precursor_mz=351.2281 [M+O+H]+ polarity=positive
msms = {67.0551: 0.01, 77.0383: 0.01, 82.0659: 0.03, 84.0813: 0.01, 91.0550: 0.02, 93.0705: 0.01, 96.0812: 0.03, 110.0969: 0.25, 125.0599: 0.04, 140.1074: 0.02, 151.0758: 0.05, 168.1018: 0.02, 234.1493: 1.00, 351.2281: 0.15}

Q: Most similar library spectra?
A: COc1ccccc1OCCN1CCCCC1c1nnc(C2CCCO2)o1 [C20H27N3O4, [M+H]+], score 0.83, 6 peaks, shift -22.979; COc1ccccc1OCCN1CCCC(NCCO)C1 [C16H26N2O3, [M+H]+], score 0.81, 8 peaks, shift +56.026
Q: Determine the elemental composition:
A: C19H30N2O3
Q: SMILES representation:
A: COc1cccc(OCCNC2CCCC2N2CCC(OC)C2)c1
Q: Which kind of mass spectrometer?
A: Bruker timsTOF Pro 2
Q: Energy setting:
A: stepped 20/40/60 eV
Q: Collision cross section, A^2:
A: 182.9
